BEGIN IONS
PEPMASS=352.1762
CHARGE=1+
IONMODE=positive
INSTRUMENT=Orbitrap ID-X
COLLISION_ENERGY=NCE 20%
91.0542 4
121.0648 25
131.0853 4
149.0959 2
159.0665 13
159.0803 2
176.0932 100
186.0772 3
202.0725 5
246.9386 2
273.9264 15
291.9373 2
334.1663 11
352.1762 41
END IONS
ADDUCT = [M+H]+
NEUTRAL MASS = 351.1695
PRECURSOR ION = C19H22N5O2+
FRAGMENTS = 334.1663 C19H20N5O+, 202.0725 C9H8N5O+, 176.0932 C8H10N5+, 159.0665 C8H7N4+, 131.0853 C10H11+
NEUTRAL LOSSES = H2O (water) to 334.1663
DIAGNOSTIC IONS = 91.0542 = benzyl/tropylium
FORMULA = C19H21N5O2
RDBE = 12
GROUPS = amide, alcohol, benzene ring, pyridine
SMILES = CC(O)(CCc1ccccc1)C(=O)NCc1nc(-c2ccccn2)n[nH]1
